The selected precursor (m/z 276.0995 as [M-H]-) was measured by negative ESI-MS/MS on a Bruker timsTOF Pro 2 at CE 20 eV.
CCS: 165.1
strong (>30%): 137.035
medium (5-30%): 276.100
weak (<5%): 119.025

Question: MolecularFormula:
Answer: C13H15N3O4
Question: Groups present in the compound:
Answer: amide; imide; pyridine
Question: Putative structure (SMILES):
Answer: CC(C)N1C(=O)CC(NC(=O)c2cccnc2O)C1=O
